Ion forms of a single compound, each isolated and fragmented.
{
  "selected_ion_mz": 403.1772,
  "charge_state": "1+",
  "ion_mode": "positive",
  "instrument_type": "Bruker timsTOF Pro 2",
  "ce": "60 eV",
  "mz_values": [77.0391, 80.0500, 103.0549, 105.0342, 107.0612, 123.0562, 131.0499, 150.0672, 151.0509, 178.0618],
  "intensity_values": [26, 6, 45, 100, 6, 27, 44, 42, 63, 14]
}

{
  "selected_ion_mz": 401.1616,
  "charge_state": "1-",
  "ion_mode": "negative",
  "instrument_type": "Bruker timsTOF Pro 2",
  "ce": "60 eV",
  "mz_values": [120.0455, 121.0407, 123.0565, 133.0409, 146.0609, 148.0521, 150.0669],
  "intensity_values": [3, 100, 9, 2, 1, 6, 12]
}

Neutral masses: 402.1699 from 403.1772 as [M+H]+; 402.1689 from 401.1616 as [M-H]-.
formula	C23H22N4O3
fragments	from the [M-H]- precursor, 150.0669 C7H8N3O-, 148.0521 C7H6N3O-, 123.0565 C6H7N2O-, 121.0407 C6H5N2O-
smiles	O=C(NC(CC(=O)N1CCc2nc[nH]c(=O)c2C1)c1ccccc1)c1ccccc1
